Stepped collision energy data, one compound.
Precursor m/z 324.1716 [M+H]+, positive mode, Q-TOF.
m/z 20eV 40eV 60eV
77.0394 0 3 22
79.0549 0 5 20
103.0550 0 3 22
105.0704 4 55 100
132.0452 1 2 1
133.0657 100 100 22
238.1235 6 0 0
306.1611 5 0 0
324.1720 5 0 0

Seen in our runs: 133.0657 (C9H9O+) tops the low-energy scan, 105.0704 (C8H9+) tops the high-energy scan.
Question: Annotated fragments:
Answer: 133.0657 C9H9O+; 105.0704 C8H9+; 103.0550 C8H7+; 79.0549 C6H7+; 77.0394 C6H5+
Question: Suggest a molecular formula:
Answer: C19H21N3O2
Question: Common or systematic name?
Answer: 2,3-dimethyl-N-{2-[(2-oxoimidazolidin-1-yl)methyl]phenyl}benzamide
Question: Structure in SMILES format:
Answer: Cc1cccc(C(=O)Nc2ccccc2CN2CCNC2=O)c1C
